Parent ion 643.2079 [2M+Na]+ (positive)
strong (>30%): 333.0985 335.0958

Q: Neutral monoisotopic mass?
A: 310.1084
Q: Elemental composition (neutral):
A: C15H19ClN2O3
Q: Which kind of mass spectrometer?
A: Bruker timsTOF Pro 2
Q: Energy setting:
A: 20 eV
Q: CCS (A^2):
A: 245.5
